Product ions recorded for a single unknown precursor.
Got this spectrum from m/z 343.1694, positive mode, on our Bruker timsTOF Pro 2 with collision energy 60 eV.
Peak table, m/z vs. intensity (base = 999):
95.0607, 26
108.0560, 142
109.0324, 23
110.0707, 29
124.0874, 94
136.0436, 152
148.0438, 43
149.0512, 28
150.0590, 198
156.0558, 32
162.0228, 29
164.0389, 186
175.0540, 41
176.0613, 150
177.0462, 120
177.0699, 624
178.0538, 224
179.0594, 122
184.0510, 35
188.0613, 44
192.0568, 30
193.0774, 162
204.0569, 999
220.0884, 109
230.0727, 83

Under [M+H]+, neutral M equals 343.1694 - 1.0073 = 342.1621 Da.
Taking C17H19FN6O from the 56 candidates at 10 ppm (+4.9 ppm error, RDBE 11).
Fragment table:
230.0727 C12H9FN3O+, loss of C5H11N3
220.0884 C11H11FN3O+, loss of C6H9N3
204.0569 C10H7FN3O+, loss of C7H13N3
177.0462 C9H6FN2O+, loss of C8H14N4
176.0613 C9H7FN3+, loss of C8H13N3O
150.0590 C8H7FN2+, loss of C9H13N4O
136.0436 C7H5FN2+, loss of C10H15N4O
124.0874 C6H10N3+, loss of C11H10FN3O
108.0560 C5H6N3+, loss of C12H14FN3O
Fragment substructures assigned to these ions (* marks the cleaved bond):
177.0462 *c1ncnc2cc(F)c(OC)cc12
Matched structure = 7-fluoro-6-methoxy-4-[4-(5-methyl-1H-pyrazol-3-yl)piperazin-1-yl]quinazoline, C17H19FN6O, COc1cc2c(N3CCN(c4cc(C)[nH]n4)CC3)ncnc2cc1F
